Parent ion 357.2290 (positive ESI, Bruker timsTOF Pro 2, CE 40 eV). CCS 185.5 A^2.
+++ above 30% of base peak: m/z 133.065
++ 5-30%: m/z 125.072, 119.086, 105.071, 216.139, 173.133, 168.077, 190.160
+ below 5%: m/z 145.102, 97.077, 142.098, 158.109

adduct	[M+H]+
formula	C20H28N4O2
name	2-(2,3-dimethylphenyl)-N-[3-(3-methyl-1,2,4-oxadiazol-5-yl)propyl]piperidine-1-carboxamide
smiles	Cc1noc(CCCNC(=O)N2CCCCC2c2cccc(C)c2C)n1
